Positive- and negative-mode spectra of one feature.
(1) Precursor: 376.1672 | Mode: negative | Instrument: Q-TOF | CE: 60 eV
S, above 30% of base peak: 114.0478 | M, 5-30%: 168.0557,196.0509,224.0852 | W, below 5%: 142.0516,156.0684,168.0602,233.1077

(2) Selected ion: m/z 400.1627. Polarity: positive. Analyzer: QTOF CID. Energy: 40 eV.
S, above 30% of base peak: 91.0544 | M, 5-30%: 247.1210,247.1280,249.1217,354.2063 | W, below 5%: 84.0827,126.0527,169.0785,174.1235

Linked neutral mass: 377.1745 from 376.1672 as [M-H]-; 377.1735 from 400.1627 as [M+Na]+
Candidate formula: C22H23N3O3. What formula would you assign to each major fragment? from the [M-H]- precursor, 224.0852 C13H10N3O-; 168.0557 C10H6N3-; 142.0516 C6H8NO3-. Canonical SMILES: O=C(O)C1(CNCc2cn(Cc3ccccc3)nc2-c2ccccc2)COC1. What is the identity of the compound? 3-({[(1-benzyl-3-phenyl-1H-pyrazol-4-yl)methyl]amino}methyl)oxetane-3-carboxylic acid.
